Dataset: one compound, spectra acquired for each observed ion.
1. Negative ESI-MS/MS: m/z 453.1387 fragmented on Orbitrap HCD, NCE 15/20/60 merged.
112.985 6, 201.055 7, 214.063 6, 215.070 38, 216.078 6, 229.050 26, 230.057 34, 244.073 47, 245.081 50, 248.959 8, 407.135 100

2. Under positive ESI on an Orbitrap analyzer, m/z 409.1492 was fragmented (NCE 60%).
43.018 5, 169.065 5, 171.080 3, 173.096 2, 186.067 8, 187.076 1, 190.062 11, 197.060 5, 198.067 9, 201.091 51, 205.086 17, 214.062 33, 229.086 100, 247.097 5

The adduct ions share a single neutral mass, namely 408.1405 from 453.1387 as [M+HCOO]-, 408.1419 from 409.1492 as [M+H]+.
Molecular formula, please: C20H24O9. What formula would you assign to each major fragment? from the [M+H]+ precursor, 229.086 C14H13O3+; 214.062 C13H10O3+; 205.086 C12H13O3+; 201.091 C13H13O2+; 198.067 C13H10O2+. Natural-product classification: Polyketides; Naphthalenes; Naphthalenes and derivatives. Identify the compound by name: Tinnevellin glucoside. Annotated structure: COc1cc(OC2OC(CO)C(O)C(O)C2O)cc2cc(C)c(C(C)=O)c(O)c12.
